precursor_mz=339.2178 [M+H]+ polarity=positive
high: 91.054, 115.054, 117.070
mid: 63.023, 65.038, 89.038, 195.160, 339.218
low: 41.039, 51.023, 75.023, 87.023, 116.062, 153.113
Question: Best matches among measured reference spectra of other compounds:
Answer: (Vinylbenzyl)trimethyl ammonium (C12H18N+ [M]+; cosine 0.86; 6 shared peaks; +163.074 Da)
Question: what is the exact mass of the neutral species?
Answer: 338.2107
Question: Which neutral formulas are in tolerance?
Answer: C20H26N4O (-0.4 ppm), C17H35FOS2 (-2.4 ppm), C19H30O5 (+3.5 ppm); 12 CHNOPSFCl formulas within 5 ppm
Question: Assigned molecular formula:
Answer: C20H26N4O
Question: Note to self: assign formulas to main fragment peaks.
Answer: 117.070 C9H9+; 115.054 C9H7+; 91.054 C7H7+; 89.038 C7H5+; 65.038 C5H5+
Question: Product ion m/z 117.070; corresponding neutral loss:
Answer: C11H18N4O
Question: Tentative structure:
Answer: CCCn1cnnc1C1CCN(C(=O)C2(c3ccccc3)CC2)CC1
Question: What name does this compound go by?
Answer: 1-(1-PHENYLCYCLOPROPANECARBONYL)-4-(4-PROPYL-4H-1,2,4-TRIAZOL-3-YL)PIPERIDINE
Question: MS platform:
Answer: Orbitrap ID-X, MSn scans merged into one pseudo-MS2
Question: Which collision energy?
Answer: stepped or merged NCE 20/40/45/60
